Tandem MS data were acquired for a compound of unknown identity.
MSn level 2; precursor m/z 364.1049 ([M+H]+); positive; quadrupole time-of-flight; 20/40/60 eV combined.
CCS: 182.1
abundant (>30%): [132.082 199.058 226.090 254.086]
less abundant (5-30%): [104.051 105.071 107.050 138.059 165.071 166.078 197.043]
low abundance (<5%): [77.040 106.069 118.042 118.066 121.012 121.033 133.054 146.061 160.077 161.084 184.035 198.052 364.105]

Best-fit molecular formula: C18H21NO3S2. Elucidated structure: c1ccc(C(Sc2ccccc2)C(=O)NCCS(=O)(=O)CC)cc1.
